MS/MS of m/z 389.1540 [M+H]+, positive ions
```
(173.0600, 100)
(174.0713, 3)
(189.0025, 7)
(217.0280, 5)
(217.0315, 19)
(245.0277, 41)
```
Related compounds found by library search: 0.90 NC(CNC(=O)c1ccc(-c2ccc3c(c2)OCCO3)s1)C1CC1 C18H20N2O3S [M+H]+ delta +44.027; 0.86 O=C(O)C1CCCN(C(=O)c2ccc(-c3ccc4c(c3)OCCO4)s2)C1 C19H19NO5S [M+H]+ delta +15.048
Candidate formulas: C17H25FN2O5S (-0.3 ppm), C16H31F2O2PS2 (-1.0 ppm), C17H23ClF2N4O2 (-2.7 ppm), C20H24N2O4S (+2.7 ppm); 121 CHNOPSFCl formulas within 10 ppm
What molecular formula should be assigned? C20H24N2O4S
Which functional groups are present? amide; benzene ring; thiophene
Canonical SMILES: CN(CC(=O)NC(C)(C)C)C(=O)c1ccc(-c2ccc3c(c2)OCCO3)s1
Instrument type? Bruker timsTOF Pro 2
Energy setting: 60 eV
CCS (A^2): 203.1
